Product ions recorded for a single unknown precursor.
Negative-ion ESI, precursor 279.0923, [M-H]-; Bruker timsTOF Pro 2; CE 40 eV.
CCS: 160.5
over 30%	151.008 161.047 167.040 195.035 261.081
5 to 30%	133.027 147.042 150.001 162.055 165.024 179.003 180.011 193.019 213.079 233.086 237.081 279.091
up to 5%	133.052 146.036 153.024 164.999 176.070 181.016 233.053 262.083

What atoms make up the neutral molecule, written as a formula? C12H16N4O2S. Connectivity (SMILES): CC1(O)CCCN(c2ncnc3c2NC(=O)CS3)C1.
